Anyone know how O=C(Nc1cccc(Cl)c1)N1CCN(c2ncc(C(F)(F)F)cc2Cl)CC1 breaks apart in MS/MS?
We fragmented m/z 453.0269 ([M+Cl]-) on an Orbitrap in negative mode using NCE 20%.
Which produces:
mass	abundance	annotation
112.985	43
248.959	40
264.051	100
417.049	76	C17H14Cl2F3N4O-
